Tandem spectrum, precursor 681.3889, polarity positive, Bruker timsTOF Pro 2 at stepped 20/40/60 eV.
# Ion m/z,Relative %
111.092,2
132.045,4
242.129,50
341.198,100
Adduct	[2M+H]+
Formula	C19H24N4O2
Fragments	341.198 C19H25N4O2+, 242.129 C14H16N3O+, 132.045 C8H6NO+
Smiles	CCc1cc(C(=O)Nc2cccc(CN3CCCCC3=O)c2)n(C)n1
